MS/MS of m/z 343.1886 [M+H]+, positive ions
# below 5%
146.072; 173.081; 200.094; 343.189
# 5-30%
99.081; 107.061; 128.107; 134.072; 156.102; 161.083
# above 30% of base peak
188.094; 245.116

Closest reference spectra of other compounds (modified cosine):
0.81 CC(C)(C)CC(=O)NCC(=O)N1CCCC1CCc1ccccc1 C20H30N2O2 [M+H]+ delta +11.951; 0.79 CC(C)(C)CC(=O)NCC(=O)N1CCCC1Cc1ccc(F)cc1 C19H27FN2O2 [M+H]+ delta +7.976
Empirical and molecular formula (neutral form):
C17H22N6O2
Please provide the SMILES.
Cc1cc(C)n2ncc(-c3noc(CNC(=O)CC(C)(C)C)n3)c2n1
Instrument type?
Bruker timsTOF Pro 2
Collision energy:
20/40/60 eV combined
Collision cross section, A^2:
179.7
